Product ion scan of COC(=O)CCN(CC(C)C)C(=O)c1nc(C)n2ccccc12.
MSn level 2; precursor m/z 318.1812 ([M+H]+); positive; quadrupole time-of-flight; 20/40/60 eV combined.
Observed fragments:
strong (>30%): 159.0560 [C9H7N2O+]
medium (5-30%): 105.0454 131.0611 [C8H7N2+]
weak (<5%): 90.0341 104.0498 119.0369 318.1823 [C17H24N3O3+]
